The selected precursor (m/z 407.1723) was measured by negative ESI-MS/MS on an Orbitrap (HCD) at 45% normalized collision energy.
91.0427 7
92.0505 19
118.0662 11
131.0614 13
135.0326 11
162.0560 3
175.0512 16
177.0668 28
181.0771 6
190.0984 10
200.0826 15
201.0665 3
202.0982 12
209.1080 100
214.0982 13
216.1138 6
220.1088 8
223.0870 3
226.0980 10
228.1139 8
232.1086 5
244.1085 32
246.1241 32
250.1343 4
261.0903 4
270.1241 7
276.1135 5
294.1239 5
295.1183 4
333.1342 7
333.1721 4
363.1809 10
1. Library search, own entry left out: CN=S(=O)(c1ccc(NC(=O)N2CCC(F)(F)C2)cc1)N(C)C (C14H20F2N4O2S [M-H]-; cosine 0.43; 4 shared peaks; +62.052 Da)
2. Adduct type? [M-H]-
3. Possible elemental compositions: C22H24N4O4 (-0.4 ppm), C21H32Cl2F2O (-0.6 ppm), C10H24F4N10OS (+1.1 ppm), C12H30F2N6O3S2 (+1.7 ppm), C19H33FO4S2 (-2.1 ppm); 63 CHNOPSFCl formulas within 5 ppm
4. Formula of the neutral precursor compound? C22H24N4O4
5. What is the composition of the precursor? C22H23N4O4-
6. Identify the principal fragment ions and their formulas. 246.1241 C13H16N3O2-, 244.1085 C13H14N3O2-, 92.0505 C6H6N-
7. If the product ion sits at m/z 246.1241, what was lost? C9H7NO2
8. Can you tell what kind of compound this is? Organoheterocyclic compounds / Pyridopyrimidines
9. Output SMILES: c1(C)cc(C(C)Nc2ccccc2C(=O)O)c2nc(N3CCOCC3)cc(=O)n2c1
